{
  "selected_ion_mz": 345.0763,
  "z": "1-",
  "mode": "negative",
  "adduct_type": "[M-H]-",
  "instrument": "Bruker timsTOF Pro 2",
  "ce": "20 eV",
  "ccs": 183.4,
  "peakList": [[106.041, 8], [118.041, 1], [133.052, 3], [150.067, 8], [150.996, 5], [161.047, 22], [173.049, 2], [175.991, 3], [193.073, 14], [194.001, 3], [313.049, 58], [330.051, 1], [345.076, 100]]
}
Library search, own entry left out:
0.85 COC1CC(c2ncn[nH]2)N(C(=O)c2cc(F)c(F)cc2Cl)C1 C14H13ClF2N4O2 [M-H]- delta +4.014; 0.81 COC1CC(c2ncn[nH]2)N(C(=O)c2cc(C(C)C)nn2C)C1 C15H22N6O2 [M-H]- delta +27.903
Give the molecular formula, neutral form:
C16H15ClN4O3
From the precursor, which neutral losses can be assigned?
CH4O (methanol) to 313.049
Double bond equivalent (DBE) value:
11
Tentative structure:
COC1CC(c2ncn[nH]2)N(C(=O)c2cc3cc(Cl)ccc3o2)C1
